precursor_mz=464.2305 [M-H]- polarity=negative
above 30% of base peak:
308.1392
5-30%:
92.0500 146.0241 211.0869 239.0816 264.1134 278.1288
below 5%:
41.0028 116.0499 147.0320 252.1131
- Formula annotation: C25H31N5O4
- Exercise: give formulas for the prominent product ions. 308.1392 C18H18N3O2-; 278.1288 C17H16N3O-; 264.1134 C16H14N3O-; 239.0816 C14H11N2O2-; 92.0500 C6H6N-
- Any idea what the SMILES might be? O=C(NCCN1CCOCC1)Nc1ccc(C(=O)C=Cc2cccc(N3CCOCC3)n2)cc1
- MS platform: Orbitrap ID-X
- Collision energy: NCE 60
